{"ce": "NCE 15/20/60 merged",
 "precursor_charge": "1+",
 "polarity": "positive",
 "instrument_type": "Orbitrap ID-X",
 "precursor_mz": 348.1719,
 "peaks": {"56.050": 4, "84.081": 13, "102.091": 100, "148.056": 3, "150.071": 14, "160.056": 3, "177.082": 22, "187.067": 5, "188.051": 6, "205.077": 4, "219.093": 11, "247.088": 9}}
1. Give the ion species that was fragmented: [M+H]+
2. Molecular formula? C18H22FN3O3
3. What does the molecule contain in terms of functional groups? amide; alcohol; benzene ring; indole; pyrrolidine; aryl fluoride
4. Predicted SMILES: CC(=O)NC(Cc1c[nH]c2cc(F)ccc12)C(=O)N1CCC(CO)C1
